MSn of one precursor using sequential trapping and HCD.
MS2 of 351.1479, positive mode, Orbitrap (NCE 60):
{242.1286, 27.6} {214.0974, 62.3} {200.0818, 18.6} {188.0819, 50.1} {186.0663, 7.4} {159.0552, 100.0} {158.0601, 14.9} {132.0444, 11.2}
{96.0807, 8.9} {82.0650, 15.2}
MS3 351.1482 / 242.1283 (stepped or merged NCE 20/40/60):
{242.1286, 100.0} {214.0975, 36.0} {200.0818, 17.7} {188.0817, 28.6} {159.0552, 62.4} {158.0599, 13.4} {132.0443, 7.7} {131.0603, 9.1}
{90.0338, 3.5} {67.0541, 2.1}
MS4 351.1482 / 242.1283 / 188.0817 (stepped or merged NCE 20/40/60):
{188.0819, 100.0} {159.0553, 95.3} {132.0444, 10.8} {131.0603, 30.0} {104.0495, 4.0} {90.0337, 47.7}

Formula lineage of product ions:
C16H23N4O3S+, minus C2H7NO2S gives C14H16N3O+, minus C4H6 gives C10H10N3O+
Name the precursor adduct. [M+H]+
Neutral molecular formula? C16H22N4O3S
Putative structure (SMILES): CN(C1CCCN(c2nc3ccccc3c(=O)n2C)C1)S(C)(=O)=O
Substance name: N-methyl-N-[1-(3-methyl-4-oxo-3,4-dihydroquinazolin-2-yl)piperidin-3-yl]methanesulfonamide
